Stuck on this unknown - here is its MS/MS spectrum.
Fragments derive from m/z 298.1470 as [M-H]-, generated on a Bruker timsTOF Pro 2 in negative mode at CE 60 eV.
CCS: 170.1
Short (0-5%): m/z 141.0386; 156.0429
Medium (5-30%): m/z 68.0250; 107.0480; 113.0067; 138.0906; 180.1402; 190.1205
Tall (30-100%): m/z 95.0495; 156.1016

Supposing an [M-H]- ion, M works out to 298.1470 + 1.0073 = 299.1543 Da.
For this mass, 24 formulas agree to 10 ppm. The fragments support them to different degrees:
C9H26N5O2PS -0.7 ppm, 99%
C8H22FN7O2S +1.0 ppm, 99%
C15H25NO3S -4.1 ppm, 97%
C11H21N7OS +4.8 ppm, 99%
C13H19F2N5O -5.0 ppm, 97%
While C15H25NO3S and C11H21N7OS explain an equal share of the peaks, the assignment goes to C15H25NO3S (-4.1 ppm, RDBE 4).
Product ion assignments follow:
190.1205 C12H16NO-, loss of C3H8O2S
156.1016 C8H14NO2-, loss of C7H10OS
113.0067 C5H5OS-, loss of C10H19NO2
95.0495 C6H7O-, loss of C9H17NO2S
68.0250 C4H4O-, loss of C11H20NO2S
Interpreted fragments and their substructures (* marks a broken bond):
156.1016 *N1CCCC(CCC(=O)O)C1
The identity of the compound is O=C(O)CCC1CCCN(C(=O)CC2CCSCC2)C1, formula C15H25NO3S.
